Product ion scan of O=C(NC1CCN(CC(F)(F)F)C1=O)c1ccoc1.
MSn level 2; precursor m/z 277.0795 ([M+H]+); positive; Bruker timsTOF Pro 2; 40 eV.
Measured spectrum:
strong (>30%):
95.014
medium (5-30%):
166.048; 146.041
weak (<5%):
110.022; 138.053; 94.030
